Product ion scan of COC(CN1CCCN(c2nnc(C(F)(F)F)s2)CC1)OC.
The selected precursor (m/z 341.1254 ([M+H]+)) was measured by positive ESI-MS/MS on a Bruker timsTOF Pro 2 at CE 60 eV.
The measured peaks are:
82.065 65 C5H8N+
96.006 149
123.017 249
152.974 394 C3F3N2S+
169.004 76
179.985 209 C4HF3N3S+
182.000 999 C4H3F3N3S+
196.016 149 C5H5F3N3S+
208.016 395 C6H5F3N3S+
210.032 248 C6H7F3N3S+
222.032 335
236.047 141 C8H9F3N3S+
Ion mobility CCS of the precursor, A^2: 166.6
